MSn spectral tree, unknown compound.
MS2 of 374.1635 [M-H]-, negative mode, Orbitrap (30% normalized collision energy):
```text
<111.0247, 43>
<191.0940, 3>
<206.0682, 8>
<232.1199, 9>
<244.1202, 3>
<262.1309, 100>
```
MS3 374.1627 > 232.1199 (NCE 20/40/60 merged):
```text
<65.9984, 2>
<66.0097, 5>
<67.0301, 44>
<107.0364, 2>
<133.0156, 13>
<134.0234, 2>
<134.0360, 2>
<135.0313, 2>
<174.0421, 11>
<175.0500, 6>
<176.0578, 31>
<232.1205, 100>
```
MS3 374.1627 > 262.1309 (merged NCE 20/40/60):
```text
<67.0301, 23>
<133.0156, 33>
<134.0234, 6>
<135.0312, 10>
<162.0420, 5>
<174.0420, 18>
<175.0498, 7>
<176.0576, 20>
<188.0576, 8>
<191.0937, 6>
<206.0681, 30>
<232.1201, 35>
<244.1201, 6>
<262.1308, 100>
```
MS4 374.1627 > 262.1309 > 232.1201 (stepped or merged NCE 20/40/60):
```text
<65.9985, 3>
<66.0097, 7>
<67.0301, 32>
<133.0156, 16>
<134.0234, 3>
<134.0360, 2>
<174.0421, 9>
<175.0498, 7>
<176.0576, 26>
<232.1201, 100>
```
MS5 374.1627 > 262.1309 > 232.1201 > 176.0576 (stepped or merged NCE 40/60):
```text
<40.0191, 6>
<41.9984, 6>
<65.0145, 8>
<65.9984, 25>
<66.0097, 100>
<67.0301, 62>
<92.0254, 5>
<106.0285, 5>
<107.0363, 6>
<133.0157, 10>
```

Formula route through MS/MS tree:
C18H21FN5O3- -(C7H7FO2)-> C11H14N5O-
C18H21FN5O3- -(C6H5FO)-> C12H16N5O2- -(CH2O)-> C11H14N5O- -(C4H8)-> C7H6N5O-
What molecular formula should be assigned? C18H22FN5O3
Please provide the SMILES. CC(C)(C)n1ncc2c(=O)[nH]c(NCC(O)COc3ccc(F)cc3)nc21
